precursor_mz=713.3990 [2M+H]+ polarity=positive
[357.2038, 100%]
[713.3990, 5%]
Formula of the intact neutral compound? C18H24N6O2. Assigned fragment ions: 357.2038 C18H25N6O2+. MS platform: Bruker timsTOF Pro 2. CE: 20 eV. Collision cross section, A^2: 255.2.
